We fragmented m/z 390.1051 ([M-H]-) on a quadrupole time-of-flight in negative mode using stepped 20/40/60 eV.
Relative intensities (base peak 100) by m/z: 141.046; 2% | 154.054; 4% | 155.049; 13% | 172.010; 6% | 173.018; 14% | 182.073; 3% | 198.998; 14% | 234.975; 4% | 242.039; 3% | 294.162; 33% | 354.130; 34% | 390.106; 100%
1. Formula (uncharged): C19H22ClN3O2S
2. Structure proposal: c1(Cl)ccc(-c2ncccc2NC(=O)N2CCC(C3CCOCC3)C2)s1
